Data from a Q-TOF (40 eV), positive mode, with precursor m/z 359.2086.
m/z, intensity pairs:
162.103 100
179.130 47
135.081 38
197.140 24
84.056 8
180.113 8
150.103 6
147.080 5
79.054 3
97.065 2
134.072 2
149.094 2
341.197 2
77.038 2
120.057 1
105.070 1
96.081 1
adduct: [M+H]+
formula: C19H26N4O3
smiles: COc1cc(CC(=O)NCC2CC(c3nncn3C)CC2O)ccc1C
